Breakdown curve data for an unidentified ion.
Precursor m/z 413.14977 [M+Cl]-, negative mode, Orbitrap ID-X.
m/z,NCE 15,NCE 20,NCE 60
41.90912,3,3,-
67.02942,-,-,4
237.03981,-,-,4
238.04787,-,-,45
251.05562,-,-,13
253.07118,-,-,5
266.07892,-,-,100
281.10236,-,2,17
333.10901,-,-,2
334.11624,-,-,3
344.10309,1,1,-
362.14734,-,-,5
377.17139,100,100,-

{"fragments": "377.17139 C20H21N6O2-, 281.10236 C15H13N4O2-, 251.05562 C13H7N4O2-", "formula": "C20H22N6O2", "smiles": "CCn1nccc1C(=O)Nc1cc(-c2cc3c(OC)cccc3n2CC)[nH]n1"}
